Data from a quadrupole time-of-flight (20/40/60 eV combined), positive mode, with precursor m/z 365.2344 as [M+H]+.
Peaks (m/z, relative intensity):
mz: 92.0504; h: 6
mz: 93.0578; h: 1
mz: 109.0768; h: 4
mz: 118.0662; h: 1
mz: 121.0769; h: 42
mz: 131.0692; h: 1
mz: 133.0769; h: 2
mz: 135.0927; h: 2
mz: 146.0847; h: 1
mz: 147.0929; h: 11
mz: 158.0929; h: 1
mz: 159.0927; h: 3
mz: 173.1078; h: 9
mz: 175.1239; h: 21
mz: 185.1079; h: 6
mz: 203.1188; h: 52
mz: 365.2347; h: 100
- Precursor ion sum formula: C22H29N4O+
- What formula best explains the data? C22H28N4O
- What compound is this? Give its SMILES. Cc1ccc(N2CCC(C(=O)N3CCC(Nc4ccccc4)C3)CC2)nc1
- Proper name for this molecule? 1-[1-(5-methylpyridin-2-yl)piperidine-4-carbonyl]-N-phenylpyrrolidin-3-amine
